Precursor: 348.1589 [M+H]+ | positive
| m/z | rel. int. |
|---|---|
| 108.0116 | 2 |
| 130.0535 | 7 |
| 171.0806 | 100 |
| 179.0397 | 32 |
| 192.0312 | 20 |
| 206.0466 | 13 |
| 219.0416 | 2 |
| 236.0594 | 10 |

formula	C17H22ClN5O
groups	amide; secondary amine; pyridine; pyrrolidine; pyrazole; aryl chloride
smiles	Cc1cc(C)n(-c2ccc(Cl)c(C(=O)N3CCC(CNC)C3)n2)n1
instrument	Bruker timsTOF Pro 2
collision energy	60 eV
ccs	249.0
